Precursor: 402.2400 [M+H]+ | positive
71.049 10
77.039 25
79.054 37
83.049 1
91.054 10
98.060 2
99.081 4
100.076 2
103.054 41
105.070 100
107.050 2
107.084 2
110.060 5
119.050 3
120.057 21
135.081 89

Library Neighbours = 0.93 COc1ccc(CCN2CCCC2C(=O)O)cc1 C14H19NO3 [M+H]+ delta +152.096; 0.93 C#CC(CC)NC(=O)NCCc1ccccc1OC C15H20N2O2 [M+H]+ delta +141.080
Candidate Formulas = C17H34F3N3O2S (+0.8 ppm), C22H31N3O4 (+3.2 ppm), C12H29F2N9O4 (+4.2 ppm), C18H37ClFNO5 (-4.3 ppm), C17H32ClN7O2 (+5.3 ppm); 59 CHNOPSFCl formulas within 10 ppm
Formula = C22H31N3O4
Precursor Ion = C22H32N3O4+
Diagnostic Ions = 91.054 = benzyl/tropylium; 77.039 = phenyl
Groups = methoxy; tertiary amine; benzene ring; piperidine
Smiles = CCOC1(c2nc(C3CCCO3)no2)CCN(C(C)c2cccc(OC)c2)CC1
Instrument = Bruker timsTOF Pro 2
Collision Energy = 60 eV
Ccs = 196.6
